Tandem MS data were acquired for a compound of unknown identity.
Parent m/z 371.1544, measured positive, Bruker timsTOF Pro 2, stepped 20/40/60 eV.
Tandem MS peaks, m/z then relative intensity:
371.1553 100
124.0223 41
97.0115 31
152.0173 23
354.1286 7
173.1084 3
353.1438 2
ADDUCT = [M+H]+
FORMULA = C19H22N4O2S
SMILES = C(N)(=O)C1CCN(c2ccccc2NC(=O)c2scnc2C2CC2)CC1
NAME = 1-[2-(4-cyclopropyl-1,3-thiazole-5-amido)phenyl]piperidine-4-carboxamide
